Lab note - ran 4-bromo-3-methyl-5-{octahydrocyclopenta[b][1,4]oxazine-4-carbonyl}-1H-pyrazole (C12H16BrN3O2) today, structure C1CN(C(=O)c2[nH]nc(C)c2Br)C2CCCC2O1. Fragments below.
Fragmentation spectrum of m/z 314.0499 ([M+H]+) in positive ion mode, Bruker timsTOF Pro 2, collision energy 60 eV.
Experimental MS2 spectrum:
MAJOR: 186.951 [C5H4BrN2O+]. MODERATE: 80.026, 117.930, 130.949, 131.944, 185.967 [C5H5BrN3+]. MINOR: 106.042.
CCS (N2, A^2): 157.9
